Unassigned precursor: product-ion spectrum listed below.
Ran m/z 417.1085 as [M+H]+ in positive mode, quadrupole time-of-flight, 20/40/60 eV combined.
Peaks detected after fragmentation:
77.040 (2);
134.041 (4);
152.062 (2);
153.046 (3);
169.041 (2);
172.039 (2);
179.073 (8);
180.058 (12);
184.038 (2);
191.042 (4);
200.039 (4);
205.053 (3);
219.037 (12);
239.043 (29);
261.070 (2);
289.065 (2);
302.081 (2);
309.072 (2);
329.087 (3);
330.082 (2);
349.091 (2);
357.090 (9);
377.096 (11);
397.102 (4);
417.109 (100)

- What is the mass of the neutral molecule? 416.1009
- Any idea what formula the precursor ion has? C19H13F4N6O+
- Peak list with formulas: 397.102 C19H12F3N6O+, 377.096 C19H11F2N6O+, 357.090 C19H10FN6O+, 239.043 C11H6F3N2O+, 219.037 C11H5F2N2O+
- Can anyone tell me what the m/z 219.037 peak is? C11H5F2N2O+
- What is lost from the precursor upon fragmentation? FH (hydrogen fluoride) to 397.102
- Which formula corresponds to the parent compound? C19H12F4N6O
- What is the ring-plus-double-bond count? 15
- Which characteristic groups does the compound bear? amide, benzene ring, pyrazole, trifluoromethyl, aryl fluoride
- What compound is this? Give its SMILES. O=C(Nc1ccc(-c2nc[nH]n2)cc1F)c1cnn(-c2ccccc2)c1C(F)(F)F
